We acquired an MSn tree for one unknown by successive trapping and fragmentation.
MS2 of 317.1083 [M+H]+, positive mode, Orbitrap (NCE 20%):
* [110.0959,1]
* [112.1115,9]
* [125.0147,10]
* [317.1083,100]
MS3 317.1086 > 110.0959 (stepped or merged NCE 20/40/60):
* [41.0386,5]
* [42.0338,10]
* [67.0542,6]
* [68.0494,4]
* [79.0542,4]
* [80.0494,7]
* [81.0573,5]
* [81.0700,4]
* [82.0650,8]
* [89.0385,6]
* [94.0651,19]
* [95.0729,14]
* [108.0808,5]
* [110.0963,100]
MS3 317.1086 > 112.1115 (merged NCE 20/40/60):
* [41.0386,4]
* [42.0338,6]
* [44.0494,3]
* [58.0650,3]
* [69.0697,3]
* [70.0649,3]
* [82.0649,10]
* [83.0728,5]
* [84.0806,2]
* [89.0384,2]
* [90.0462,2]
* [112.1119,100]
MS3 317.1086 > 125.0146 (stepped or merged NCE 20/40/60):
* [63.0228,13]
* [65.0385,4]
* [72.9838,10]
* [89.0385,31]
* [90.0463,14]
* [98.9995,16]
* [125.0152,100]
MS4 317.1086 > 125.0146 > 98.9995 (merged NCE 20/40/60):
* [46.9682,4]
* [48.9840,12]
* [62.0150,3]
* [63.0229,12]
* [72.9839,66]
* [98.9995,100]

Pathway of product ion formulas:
C14H22ClN2O2S+ -(C7H10ClNO2S)-> C7H12N+
C14H22ClN2O2S+ -(C7H8ClNO2S)-> C7H14N+
C14H22ClN2O2S+ -(C7H16N2O2S)-> C7H6Cl+ -(C2H2)-> C5H4Cl+
Deduce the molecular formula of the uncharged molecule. C14H21ClN2O2S
Proposed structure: CN1CCC(CNS(=O)(=O)Cc2ccccc2Cl)CC1
